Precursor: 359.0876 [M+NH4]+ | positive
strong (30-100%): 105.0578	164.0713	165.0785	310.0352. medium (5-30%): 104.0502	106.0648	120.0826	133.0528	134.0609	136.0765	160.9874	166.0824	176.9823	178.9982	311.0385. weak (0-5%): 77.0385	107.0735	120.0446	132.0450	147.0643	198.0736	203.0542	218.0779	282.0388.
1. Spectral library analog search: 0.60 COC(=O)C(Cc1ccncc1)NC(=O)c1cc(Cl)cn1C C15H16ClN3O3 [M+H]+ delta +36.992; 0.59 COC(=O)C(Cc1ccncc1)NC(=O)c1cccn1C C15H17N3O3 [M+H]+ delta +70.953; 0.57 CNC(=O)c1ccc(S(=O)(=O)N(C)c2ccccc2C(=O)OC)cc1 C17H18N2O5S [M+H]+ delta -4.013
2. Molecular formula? C15H13F2NO4S
3. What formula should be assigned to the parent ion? C15H17F2N2O4S+
4. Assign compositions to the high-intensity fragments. 310.0352 C14H10F2NO3S+; 178.9982 C6H5F2O2S+; 176.9823 C6H3F2O2S+; 165.0785 C9H11NO2+; 133.0528 C8H7NO+; 105.0578 C7H7N+
5. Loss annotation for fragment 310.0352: CH7NO
6. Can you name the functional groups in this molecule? ester, methoxy, aniline nitrogen, sulfonamide, benzene ring, aryl fluoride
7. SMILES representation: COC(=O)c1ccc(C)c(NS(=O)(=O)c2ccc(F)cc2F)c1
8. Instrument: Bruker timsTOF Pro 2
9. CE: 40 eV
10. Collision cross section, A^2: 176.5
